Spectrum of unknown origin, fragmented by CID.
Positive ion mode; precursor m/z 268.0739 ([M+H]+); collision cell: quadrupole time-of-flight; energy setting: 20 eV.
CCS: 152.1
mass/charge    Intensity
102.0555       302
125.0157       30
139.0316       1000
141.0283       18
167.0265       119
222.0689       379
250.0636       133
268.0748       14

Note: [M+H]+ assumed; M = 268.0739 - 1.0073 = 267.0666 Da.
27 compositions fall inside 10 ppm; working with C13H14ClNO3 (+1.5 ppm; RDBE 7).
Diagnostic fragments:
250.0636 C13H13ClNO2+, loss of water (H2O)
222.0689 C12H13ClNO+, loss of formic acid (or H2O + CO) (CH2O2)
167.0265 C9H8ClO+, loss of C4H7NO2
139.0316 C8H8Cl+, loss of C5H7NO3
102.0555 C4H8NO2+, loss of C9H7ClO
Fragment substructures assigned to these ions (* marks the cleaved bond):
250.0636 *C(=O)C1(NC(=O)CCc2ccccc2Cl)CC1
222.0689 *C1(NC(=O)CCc2ccccc2Cl)CC1
167.0265 *C(=O)CCc1ccccc1Cl
139.0316 *CCc1ccccc1Cl
Verdict: c1cccc(Cl)c1CCC(=O)NC1(C(=O)O)CC1 (formula C13H14ClNO3).
Some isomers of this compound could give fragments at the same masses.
